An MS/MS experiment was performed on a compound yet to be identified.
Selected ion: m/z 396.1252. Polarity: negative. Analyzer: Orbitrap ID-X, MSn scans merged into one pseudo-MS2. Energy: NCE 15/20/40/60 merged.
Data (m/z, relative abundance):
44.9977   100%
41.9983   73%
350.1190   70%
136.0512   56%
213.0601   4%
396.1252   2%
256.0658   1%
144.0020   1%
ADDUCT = [M+HCOO]-
NEUTRAL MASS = 351.1262
PRECURSOR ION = C17H20ClFN5O3-
FRAGMENTS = 350.1190 C16H18ClFN5O-; 136.0512 C6H6N3O-; 41.9983 CNO-
NEUTRAL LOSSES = CH2O2 (formic acid from the adduct) to 350.1190
DIAGNOSTIC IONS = 41.9983 = cyanate
FORMULA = C16H19ClFN5O
RDBE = 9
GROUPS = aniline nitrogen, urea, benzene ring, piperazine, pyrazole, aryl fluoride, aryl chloride
SMILES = Cc1cc(CNC(=O)N2CCN(c3ccc(F)cc3Cl)CC2)n[nH]1
